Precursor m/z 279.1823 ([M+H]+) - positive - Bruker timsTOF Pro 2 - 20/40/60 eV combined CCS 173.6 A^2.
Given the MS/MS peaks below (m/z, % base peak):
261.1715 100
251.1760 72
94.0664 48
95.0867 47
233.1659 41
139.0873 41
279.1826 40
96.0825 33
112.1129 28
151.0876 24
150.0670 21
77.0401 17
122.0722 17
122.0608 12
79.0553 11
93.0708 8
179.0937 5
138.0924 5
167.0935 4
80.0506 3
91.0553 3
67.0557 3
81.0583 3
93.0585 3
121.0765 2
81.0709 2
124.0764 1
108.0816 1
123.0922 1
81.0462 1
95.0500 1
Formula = C14H22N4O2
Smiles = O=C(NCC1CCCCC1O)C1CCc2[nH]nnc2C1
